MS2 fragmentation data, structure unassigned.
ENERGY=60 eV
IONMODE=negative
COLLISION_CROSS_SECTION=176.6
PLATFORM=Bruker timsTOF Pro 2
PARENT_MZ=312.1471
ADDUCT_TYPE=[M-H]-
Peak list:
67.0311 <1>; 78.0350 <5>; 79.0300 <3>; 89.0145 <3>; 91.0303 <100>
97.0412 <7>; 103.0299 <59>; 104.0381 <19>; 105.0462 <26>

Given [M-H]-, one obtains M = 312.1471 + 1.0073 = 313.1544 Da.
Elemental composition C16H19N5O2 (+1.6 ppm, RDBE 10), picked from 27 formulas within 10 ppm.
Explained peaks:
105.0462 C6H5N2-, loss of C10H13N3O2
104.0381 C6H4N2-, loss of C10H14N3O2
103.0299 C6H3N2-, loss of C10H15N3O2
97.0412 C4H5N2O-, loss of C12H13N3O
91.0303 C5H3N2-, loss of C11H15N3O2
89.0145 C5HN2-, loss of C11H17N3O2
78.0350 C5H4N-, loss of C11H14N4O2
These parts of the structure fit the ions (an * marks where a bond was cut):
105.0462 *c1cc(C#N)cn1C
104.0381 *c1cc(C#N)cn1C
103.0299 *c1cc(C#N)cn1C
91.0303 *c1cc(C#N)cn1*
Answer: 4-cyano-N-[(2S,3S)-2-(1-ethyl-1H-imidazol-2-yl)oxolan-3-yl]-1-methyl-1H-pyrrole-2-carboxamide; C16H19N5O2; CCn1ccnc1C1OCCC1NC(=O)c1cc(C#N)cn1C
